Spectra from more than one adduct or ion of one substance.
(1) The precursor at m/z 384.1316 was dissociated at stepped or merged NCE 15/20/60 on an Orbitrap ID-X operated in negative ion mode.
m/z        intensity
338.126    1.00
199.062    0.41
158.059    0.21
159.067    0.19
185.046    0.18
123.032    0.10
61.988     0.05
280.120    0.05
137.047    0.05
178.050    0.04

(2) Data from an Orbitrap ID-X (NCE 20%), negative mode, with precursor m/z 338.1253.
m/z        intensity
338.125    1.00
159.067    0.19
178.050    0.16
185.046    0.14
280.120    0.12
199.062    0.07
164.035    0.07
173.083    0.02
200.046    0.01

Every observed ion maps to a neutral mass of 339.1334 from 384.1316 as [M+HCOO]-; 339.1326 from 338.1253 as [M-H]-.
FORMULA	C17H17N5O3
FRAGMENTS	from the [M-H]- precursor, 280.120 C15H14N5O-, 199.062 C10H7N4O-, 185.046 C9H5N4O-, 178.050 C9H8NO3-, 159.067 C8H7N4-
SMILES	COc1cn(CC(=O)Nc2cccc(-c3ncn[nH]3)c2)c(C)cc1=O
